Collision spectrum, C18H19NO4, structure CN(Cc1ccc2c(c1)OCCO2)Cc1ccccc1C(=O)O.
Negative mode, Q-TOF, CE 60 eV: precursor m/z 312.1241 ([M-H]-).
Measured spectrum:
m/z (Th) | Abund
--- | ---
149.0604 | 2
121.0291 | 100
116.0506 | 4
93.0349 | 87
91.0558 | 22
